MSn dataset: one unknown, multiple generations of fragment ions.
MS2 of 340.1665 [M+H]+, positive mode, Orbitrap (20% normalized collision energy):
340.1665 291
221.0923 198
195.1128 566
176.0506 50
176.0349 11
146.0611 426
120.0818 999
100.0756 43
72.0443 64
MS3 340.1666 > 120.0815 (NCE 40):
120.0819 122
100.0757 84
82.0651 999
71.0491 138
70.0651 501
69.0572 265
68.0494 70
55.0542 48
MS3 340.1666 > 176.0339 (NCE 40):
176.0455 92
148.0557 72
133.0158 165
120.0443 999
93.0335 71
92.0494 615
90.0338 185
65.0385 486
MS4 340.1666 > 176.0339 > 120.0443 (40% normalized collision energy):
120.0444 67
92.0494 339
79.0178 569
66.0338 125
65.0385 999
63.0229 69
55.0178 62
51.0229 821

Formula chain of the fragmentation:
C16H23FN3O4+ -(C11H12N2O3)-> C5H11FNO+
C16H23FN3O4+ -(C7H17FN2O)-> C9H6NO3+ -(C2O2)-> C7H6NO+
Question: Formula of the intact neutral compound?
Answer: C16H22FN3O4
Question: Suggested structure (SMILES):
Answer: COc1cc(C(=O)N(C)C)ccc1NC(=O)N1CCC(F)(CO)C1
